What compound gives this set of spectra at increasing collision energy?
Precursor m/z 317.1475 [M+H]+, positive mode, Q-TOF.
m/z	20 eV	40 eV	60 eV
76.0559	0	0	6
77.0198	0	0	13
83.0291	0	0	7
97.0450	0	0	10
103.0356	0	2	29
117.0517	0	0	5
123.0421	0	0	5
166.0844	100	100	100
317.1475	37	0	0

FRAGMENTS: 166.0844 C7H11F3N+, 103.0356 C5H5F2+, 77.0198 C3H3F2+
FORMULA: C15H19F3N2O2
SMILES: COc1cccc(NC(=O)CN2CCCC(C(F)(F)F)C2)c1
